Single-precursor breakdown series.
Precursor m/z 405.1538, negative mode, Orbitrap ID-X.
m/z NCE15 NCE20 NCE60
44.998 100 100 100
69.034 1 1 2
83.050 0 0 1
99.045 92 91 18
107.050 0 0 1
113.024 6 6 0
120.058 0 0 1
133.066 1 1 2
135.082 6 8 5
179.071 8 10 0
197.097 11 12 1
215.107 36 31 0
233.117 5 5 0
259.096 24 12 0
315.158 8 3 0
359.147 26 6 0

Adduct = [M+HCOO]-
Fragments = 359.147 C20H23O6-; 259.096 C15H15O4-; 215.107 C14H15O2-; 197.097 C14H13O-; 99.045 C5H7O2-; 44.998 CHO2-
Formula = C20H24O6
Smiles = C=C1C(=O)OC2CC(C)=CC(=O)C=C(C)C(OC(=O)C(C)=CC)C(O)C12
